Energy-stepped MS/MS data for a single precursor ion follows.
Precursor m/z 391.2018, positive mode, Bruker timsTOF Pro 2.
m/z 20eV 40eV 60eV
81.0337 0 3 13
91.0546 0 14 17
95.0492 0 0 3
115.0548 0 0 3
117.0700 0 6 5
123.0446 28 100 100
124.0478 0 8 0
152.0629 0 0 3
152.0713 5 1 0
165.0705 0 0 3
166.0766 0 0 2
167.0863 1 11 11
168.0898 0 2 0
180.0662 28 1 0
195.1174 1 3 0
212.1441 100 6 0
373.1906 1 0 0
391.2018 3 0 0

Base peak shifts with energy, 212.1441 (C15H18N+) first, then 123.0446 (C7H7O2+) at the top of the ramp.
- The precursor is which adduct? [M+H]+
- Major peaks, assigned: 212.1441 C15H18N+, 180.0662 C9H10NO3+, 167.0863 C13H11+, 123.0446 C7H7O2+, 91.0546 C7H7+, 81.0337 C5H5O+
- Anyone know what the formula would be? C24H26N2O3
- Can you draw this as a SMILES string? Cc1cc(C(=O)NCC(=O)NCCC(c2ccccc2)c2ccccc2)c(C)o1
